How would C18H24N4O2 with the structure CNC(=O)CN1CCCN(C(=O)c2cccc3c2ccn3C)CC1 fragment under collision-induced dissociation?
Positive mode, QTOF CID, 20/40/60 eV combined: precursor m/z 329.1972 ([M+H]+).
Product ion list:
- Small peaks (up to 5%): 77.039, 128.050
- Mid-size peaks (5 to 30%): 103.055, 329.198
- Big peaks (over 30%): 130.066, 158.062
